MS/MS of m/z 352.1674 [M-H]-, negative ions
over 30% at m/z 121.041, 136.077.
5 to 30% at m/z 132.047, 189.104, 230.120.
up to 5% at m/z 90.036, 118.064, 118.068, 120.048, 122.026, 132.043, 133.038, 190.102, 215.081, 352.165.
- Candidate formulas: C20H23N3O3 (+2.1 ppm), C12H24F5N3O3 (+2.5 ppm), C18H20FN7 (-4.9 ppm); 45 CHNOPSFCl formulas within 10 ppm
- Proposed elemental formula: C20H23N3O3
- What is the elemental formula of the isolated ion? C20H22N3O3-
- What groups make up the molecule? amide; alcohol; benzene ring; pyridine; piperidine
- Translate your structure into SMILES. C(CO)c1ccc(NC(=O)C2CCN(C(=O)c3ccccn3)CC2)cc1
- Which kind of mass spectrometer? Bruker timsTOF Pro 2
- Energy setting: 40 eV
- CCS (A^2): 198.4
